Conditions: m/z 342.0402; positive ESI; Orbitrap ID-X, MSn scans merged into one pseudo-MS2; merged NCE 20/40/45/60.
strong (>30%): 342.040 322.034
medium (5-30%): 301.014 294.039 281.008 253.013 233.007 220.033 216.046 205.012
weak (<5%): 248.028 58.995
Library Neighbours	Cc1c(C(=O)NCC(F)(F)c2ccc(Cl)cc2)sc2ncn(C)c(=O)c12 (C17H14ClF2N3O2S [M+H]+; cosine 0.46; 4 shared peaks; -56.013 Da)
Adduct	[M+H]+
Formula	C15H10F3NO3S
Fragments	322.034 C15H10F2NO3S+; 294.039 C14H10F2NO2S+
Smiles	Cc1nc(-c2c(C(F)(F)F)oc3cc(O)cc(C)c3c2=O)cs1
